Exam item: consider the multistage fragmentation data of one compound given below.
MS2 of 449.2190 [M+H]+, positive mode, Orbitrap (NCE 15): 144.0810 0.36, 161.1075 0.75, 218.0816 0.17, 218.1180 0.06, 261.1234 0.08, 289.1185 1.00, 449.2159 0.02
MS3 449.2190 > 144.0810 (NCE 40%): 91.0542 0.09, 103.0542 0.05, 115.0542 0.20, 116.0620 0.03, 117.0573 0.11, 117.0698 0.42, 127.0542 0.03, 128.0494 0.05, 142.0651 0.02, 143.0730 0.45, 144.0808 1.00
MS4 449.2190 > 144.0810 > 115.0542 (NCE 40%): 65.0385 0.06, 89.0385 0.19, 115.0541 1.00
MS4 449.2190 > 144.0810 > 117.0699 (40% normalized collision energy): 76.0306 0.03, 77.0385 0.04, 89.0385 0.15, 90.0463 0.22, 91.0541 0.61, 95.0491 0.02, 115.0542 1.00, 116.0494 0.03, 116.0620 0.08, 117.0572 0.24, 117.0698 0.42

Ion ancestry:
C25H29N4O4+ -(C15H19N3O4)-> C10H10N+ -(CH3N)-> C9H7+
C25H29N4O4+ -(C15H19N3O4)-> C10H10N+ -(CHN)-> C9H9+
Q: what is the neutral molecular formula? C25H28N4O4. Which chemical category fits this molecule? Organic acids and derivatives / Carboxylic acids and derivatives. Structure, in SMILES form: COc1ccc(OC)c2c1cc(C(=O)NC(C)C(=O)NCCc1c[nH]c3ccccc13)n2C. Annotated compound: N-((2S)-1-((2-(1H-indol-3-yl)ethyl)amino)-1-oxopropan-2-yl)-4,7-dimethoxy-1-methyl-1H-indole-2-carboxamide.
